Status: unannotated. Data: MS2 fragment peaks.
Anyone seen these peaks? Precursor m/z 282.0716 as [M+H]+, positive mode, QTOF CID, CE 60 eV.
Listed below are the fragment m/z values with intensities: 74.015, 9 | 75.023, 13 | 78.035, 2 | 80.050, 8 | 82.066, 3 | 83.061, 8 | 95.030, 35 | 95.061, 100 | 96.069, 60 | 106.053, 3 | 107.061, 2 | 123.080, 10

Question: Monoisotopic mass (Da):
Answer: 281.0634
Question: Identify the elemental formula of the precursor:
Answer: C12H13FN3O2S+
Question: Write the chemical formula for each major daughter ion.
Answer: 95.030 C6H4F+, 75.023 C6H3+
Question: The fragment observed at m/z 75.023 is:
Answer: C6H3+
Question: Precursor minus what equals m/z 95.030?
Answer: C6H9N3O2S
Question: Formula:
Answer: C12H12FN3O2S
Question: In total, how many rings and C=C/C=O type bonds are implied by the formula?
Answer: 8
Question: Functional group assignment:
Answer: aniline nitrogen; sulfonamide; benzene ring; pyrimidine; aryl fluoride
Question: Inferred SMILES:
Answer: Cc1cc(C)nc(NS(=O)(=O)c2cccc(F)c2)n1
